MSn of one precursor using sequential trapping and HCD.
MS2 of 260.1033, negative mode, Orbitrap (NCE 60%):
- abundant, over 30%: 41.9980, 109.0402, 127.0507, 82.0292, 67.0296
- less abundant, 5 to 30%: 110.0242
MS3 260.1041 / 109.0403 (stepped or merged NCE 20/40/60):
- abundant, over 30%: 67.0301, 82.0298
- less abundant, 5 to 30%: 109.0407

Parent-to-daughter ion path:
C13H14N3O3-, minus C8H9NO2 gives C5H5N2O-
adduct	[M-H]-
formula	C13H15N3O3
smiles	O=C1CCC(NC(=O)CCc2cccnc2)C(=O)N1
